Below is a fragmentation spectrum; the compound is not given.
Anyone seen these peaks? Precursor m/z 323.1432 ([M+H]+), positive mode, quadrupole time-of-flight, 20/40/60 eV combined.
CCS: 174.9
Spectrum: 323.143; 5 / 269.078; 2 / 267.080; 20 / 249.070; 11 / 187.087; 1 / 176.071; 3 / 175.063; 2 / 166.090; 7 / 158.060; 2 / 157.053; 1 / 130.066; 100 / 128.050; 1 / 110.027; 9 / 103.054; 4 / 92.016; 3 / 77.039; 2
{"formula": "C16H22N2O3S", "smiles": "CC(C)(C)S(=O)(=O)CCNC(=O)Cc1c[nH]c2ccccc12"}
